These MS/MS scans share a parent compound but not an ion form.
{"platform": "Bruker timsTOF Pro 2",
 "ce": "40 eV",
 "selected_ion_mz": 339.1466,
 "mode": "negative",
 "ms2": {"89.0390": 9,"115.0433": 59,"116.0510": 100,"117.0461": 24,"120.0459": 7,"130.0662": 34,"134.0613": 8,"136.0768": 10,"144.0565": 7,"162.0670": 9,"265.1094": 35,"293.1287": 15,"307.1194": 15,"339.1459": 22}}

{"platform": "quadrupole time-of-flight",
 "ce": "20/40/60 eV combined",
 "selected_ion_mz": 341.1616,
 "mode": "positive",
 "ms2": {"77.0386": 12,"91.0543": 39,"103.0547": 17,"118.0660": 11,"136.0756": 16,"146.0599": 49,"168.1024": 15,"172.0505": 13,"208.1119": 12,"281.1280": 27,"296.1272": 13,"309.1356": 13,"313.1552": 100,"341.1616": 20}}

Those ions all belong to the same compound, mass 340.1539 from 339.1466 as [M-H]-, 340.1543 from 341.1616 as [M+H]+.
1. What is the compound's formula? C18H20N4O3
2. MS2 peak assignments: from the [M+H]+ precursor, 168.1024 C9H14NO2+, 146.0599 C9H8NO+, 136.0756 C8H10NO+, 103.0547 C8H7+, 91.0543 C7H7+
3. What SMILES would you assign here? COC(=O)C1CC12CCN(C(=O)c1nn[nH]c1-c1ccccc1)CC2
